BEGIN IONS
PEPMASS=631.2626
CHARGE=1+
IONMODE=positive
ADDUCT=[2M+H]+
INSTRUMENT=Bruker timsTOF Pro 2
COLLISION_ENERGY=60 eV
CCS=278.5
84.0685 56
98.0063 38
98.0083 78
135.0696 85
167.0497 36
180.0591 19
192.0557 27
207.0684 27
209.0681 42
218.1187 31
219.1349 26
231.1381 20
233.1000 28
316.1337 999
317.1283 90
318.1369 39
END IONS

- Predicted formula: C14H17N7S
- Elucidated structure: Cc1nnc2ccc(N3CCN(Cc4cscn4)CC3)nn12
